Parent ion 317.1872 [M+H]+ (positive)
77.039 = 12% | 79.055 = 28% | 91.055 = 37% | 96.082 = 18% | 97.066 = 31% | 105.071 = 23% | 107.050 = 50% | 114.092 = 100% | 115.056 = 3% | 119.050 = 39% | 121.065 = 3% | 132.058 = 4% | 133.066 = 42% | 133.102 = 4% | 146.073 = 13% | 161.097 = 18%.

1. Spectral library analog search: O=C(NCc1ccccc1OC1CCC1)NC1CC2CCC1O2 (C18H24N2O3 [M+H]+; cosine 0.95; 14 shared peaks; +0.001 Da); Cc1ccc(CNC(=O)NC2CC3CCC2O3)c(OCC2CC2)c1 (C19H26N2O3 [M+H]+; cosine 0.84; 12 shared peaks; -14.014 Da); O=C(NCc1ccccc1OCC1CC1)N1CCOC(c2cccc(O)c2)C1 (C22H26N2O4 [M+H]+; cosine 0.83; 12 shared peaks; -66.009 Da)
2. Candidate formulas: C13H27F3N2OS (+1.0 ppm), C18H24N2O3 (+3.9 ppm), C18H27ClF2 (+9.5 ppm); 26 CHNOPSFCl formulas within 10 ppm
3. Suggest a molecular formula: C18H24N2O3
4. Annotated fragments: 133.066 C9H9O+, 119.050 C8H7O+, 114.092 C6H12NO+, 107.050 C7H7O+, 91.055 C7H7+
5. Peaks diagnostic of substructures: 91.055 = benzyl/tropylium, 77.039 = phenyl
6. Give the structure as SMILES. O=C(NCc1ccccc1OCC1CC1)NC1CC2CCC1O2
7. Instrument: Bruker timsTOF Pro 2
8. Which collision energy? 40 eV
